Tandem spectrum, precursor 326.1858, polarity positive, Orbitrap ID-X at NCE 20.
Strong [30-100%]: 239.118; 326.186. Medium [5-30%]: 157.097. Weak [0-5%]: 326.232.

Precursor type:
[M+H]+
Monoisotopic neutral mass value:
325.1790
Neutral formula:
C19H23N3O2
Annotate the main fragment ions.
239.118 C15H15N2O+; 157.097 C7H13N2O2+
Putative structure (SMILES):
O=C(NCCN1CCOCC1)N(c1ccccc1)c1ccccc1
